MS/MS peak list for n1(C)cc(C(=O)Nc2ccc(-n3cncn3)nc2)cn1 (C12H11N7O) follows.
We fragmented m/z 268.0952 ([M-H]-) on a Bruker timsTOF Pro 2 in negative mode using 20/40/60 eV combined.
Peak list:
268.0952	100
186.0418	3
160.0628	70
159.0310	4
133.0514	3
118.0409	56
91.0307	8
81.0463	16
CCS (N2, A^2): 162.6
